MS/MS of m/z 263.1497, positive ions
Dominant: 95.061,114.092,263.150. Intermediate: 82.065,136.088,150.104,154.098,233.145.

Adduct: [M+H-CH3OH]+
Neutral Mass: 294.1692
Candidate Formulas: C9H23ClN8O (+1.0 ppm), C12H24F2N4S (-1.1 ppm), C14H22N4O3 (-1.9 ppm), C11H23FN4O4 (-5.8 ppm); 14 CHNOPSFCl formulas within 10 ppm
Formula: C14H22N4O3
Smiles: CNC(=O)C1(COC)CCCN1C(=O)Cc1cc(C)[nH]n1
Instrument: Bruker timsTOF Pro 2
Collision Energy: stepped 20/40/60 eV
Ccs: 157.9
